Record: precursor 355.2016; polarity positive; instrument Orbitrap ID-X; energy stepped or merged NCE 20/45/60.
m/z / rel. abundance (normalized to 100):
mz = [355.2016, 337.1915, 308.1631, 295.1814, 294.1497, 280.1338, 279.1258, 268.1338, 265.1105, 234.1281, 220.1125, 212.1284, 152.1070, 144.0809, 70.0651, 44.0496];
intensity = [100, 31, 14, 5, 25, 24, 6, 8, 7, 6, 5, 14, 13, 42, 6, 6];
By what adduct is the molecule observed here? [M+H]+. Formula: C21H26N2O3. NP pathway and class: Alkaloids; Tryptophan alkaloids; Aspidosperma-Iboga hybrid type (Vinca alkaloids). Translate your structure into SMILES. CCC12CCCN3CCc4c(n(c5ccccc45)C(O)(C(=O)OC)C1)C32. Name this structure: vincamine. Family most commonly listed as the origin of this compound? Apocynaceae.
